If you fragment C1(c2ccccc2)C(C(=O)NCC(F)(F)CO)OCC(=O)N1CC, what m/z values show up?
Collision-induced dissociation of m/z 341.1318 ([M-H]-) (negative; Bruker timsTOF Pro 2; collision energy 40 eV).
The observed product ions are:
5-30%: 118.0313 / 84.0091 / 119.0505 / 110.0248 / 128.0355 / 100.0201 / 98.0251 / 116.0156 / 146.0973 / 168.0474 / 75.0087. >30%: 148.0418.
Ion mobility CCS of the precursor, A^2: 175.4
